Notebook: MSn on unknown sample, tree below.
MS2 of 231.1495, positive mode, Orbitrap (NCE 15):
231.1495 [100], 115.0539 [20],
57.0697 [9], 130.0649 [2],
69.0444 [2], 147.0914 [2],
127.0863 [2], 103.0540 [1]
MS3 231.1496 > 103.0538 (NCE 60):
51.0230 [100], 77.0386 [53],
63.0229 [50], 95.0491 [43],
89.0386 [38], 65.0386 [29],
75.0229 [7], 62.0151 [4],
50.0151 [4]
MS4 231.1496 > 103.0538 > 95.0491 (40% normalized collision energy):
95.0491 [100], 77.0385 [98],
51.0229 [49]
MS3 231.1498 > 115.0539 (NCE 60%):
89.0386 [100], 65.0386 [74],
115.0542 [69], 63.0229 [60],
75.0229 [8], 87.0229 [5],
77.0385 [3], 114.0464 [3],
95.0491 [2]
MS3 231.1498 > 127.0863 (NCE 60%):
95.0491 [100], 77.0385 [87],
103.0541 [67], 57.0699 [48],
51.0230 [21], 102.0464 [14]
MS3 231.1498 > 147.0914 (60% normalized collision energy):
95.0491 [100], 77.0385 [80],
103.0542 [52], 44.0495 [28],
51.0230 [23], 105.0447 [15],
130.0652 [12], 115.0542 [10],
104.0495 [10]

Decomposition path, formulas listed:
C14H19N2O+ -(C6H12N2O)-> C8H7+
C14H19N2O+ -(C5H12N2O)-> C9H7+
C14H19N2O+ -(C8H8)-> C6H11N2O+
C14H19N2O+ -(C5H8O)-> C9H11N2+
1. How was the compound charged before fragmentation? [M+H]+
2. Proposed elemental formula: C14H18N2O
3. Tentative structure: CC(C)(C)C(=O)N1N=CCC1c1ccccc1
